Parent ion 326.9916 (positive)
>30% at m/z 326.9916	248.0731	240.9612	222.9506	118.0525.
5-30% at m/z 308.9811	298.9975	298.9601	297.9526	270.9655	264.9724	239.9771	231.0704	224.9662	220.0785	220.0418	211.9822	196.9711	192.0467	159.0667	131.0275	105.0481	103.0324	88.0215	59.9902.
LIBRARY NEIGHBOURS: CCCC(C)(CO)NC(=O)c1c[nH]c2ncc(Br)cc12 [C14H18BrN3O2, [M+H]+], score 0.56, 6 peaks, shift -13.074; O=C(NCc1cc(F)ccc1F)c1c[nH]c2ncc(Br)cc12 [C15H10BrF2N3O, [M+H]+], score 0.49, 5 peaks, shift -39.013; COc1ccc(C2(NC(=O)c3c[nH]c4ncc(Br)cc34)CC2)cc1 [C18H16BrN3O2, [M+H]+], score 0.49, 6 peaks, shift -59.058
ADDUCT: [M+H]+
FORMULA: C11H11BrN4OS
FRAGMENTS: 308.9811 C11H10BrN4S+; 248.0731 C11H12N4OS+; 231.0704 C11H11N4S+; 220.0785 C10H12N4S+; 220.0418 C9H8N4OS+
CLASS: Aryl thioethers
SMILES: CCSc1nc(=O)c(-c2cc(Br)ccc2N)n[nH]1
INSTRUMENT: Orbitrap ID-X
COLLISION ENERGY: 30% (normalized)
